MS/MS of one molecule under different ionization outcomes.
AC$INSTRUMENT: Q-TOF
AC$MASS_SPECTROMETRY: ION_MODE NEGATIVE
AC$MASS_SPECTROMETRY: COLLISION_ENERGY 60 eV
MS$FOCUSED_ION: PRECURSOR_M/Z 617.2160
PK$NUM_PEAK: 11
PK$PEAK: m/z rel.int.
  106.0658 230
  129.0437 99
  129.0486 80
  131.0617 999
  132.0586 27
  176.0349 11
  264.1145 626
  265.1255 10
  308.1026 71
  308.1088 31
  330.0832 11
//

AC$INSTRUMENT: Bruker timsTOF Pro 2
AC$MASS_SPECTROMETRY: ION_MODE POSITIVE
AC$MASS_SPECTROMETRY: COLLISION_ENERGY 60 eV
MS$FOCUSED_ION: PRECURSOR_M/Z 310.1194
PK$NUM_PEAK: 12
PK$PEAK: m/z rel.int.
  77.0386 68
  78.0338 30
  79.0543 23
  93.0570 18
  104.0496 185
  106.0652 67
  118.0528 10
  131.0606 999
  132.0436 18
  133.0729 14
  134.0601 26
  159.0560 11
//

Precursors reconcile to 309.1116 from 617.2160 as [2M-H]-; 309.1121 from 310.1194 as [M+H]+.
Formula	C17H15N3O3
Fragments	from the [M+H]+ precursor, 131.0606 C8H7N2+, 106.0652 C7H8N+, 104.0496 C7H6N+, 77.0386 C6H5+
Smiles	Cc1cc(NC(=O)Cc2c[nH]c3ncccc23)ccc1C(=O)O
